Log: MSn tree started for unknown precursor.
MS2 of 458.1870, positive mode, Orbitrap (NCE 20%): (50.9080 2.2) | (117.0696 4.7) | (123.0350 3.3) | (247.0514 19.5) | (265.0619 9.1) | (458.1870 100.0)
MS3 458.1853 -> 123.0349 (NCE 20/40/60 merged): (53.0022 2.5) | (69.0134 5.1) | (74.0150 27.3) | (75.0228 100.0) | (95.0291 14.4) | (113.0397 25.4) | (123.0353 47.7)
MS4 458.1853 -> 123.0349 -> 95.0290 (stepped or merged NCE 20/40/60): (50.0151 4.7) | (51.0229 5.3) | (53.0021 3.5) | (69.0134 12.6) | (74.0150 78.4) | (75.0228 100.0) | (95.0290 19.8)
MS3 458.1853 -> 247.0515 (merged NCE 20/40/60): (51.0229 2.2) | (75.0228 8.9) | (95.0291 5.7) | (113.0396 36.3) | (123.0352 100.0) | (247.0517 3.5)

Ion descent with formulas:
C27H25FN3O3+ -(C15H17N)-> C12H8FN2O3+
Adduct: [M+H]+
Formula: C27H24FN3O3
Smiles: COc1cc(=O)n(-c2ccc(F)cc2)nc1C(=O)NCCC(c1ccccc1)c1ccccc1
